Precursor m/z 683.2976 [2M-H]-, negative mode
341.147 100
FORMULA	C13H17F3N8
INSTRUMENT	Bruker timsTOF Pro 2
COLLISION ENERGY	stepped 20/40/60 eV
CCS	240.9
